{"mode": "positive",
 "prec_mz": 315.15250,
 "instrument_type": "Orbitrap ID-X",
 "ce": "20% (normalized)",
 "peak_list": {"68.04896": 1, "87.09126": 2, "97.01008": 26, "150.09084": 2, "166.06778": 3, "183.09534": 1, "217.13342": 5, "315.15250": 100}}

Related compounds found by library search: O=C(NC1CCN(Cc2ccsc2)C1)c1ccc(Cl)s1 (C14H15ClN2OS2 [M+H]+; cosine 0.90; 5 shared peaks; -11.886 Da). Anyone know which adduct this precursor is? [M+H]+. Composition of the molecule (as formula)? C18H22N2OS. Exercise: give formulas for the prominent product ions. 217.13342 C13H17N2O+, 97.01008 C5H5S+. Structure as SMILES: Cc1cccc(CC(=O)NC2CCN(Cc3ccsc3)C2)c1. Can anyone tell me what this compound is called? 2-(3-methylphenyl)-N-{1-[(thiophen-3-yl)methyl]pyrrolidin-3-yl}acetamide.
